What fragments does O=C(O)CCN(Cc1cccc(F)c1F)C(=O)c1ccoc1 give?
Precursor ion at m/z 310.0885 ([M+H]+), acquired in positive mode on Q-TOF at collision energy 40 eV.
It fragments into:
medium, 5 to 30%: 156.062 | strong, over 30%: 95.013 127.036
CCS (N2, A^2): 161.5
